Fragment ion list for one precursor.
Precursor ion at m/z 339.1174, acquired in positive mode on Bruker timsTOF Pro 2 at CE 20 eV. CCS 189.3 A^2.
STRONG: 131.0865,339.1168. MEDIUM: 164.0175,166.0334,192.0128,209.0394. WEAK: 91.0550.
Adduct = [M+H]+
Neutral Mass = 338.1089
Precursor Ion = C19H19N2O2S+
Fragments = 192.0128 C9H6NO2S+, 166.0334 C8H8NOS+, 164.0175 C8H6NOS+, 131.0865 C10H11+, 91.0550 C7H7+
Diagnostic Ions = 91.0550 = benzyl/tropylium
Formula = C19H18N2O2S
Rdbe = 12
Groups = amide, benzene ring, thiophene
Name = N-(3-phenylcyclobutyl)-2-[2-(thiophen-2-yl)-1,3-oxazol-4-yl]acetamide
Smiles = c1ccccc1C1CC(NC(=O)Cc2coc(-c3cccs3)n2)C1
